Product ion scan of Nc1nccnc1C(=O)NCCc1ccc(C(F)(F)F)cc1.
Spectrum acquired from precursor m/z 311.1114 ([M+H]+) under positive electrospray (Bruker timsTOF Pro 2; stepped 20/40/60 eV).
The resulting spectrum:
> 311.1129 100
> 293.1021 3
> 271.0996 18
> 251.0938 5
> 173.0582 18
> 153.0520 34
> 151.0620 7
> 133.0458 22
> 122.0358 23
> 94.0411 65
